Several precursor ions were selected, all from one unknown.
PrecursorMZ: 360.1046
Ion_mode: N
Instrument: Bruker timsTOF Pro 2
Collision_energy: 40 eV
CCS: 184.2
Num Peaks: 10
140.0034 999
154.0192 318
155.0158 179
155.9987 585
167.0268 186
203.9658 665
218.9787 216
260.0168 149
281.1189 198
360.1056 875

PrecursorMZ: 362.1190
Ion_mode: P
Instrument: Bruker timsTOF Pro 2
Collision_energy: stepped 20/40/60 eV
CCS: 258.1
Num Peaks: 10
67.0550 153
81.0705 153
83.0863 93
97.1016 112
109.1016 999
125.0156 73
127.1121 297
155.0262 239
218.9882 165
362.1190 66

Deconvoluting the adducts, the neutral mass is 361.1119 from 360.1046 as [M-H]-, 361.1117 from 362.1190 as [M+H]+.
1. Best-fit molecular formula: C16H24ClNO4S
2. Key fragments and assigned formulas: from the [M+H]+ precursor, 218.9882 C8H8ClO3S+, 155.0262 C8H8ClO+, 127.1121 C8H15O+, 109.1016 C8H13+, 81.0705 C6H9+
3. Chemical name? 5-chloro-4-methoxy-2-methyl-N-[2-(propan-2-yl)oxan-4-yl]benzene-1-sulfonamide
4. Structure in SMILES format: COc1cc(C)c(S(=O)(=O)NC2CCOC(C(C)C)C2)cc1Cl
